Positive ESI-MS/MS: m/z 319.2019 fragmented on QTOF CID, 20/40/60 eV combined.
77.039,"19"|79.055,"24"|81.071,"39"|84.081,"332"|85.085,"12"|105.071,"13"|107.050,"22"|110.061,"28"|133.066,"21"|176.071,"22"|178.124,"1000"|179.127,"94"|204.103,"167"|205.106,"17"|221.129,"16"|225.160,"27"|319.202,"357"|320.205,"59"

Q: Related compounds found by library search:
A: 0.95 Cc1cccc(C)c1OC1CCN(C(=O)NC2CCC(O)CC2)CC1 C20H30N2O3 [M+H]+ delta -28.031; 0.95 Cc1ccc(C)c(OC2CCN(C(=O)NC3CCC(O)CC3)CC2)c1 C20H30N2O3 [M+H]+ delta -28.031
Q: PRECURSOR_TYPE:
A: [M+H]+
Q: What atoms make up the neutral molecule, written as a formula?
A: C18H26N2O3
Q: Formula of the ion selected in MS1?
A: C18H27N2O3+
Q: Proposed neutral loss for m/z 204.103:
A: C6H13NO
Q: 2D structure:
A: O=C(NC1CCC(O)CC1)N1CCC(Oc2ccccc2)CC1
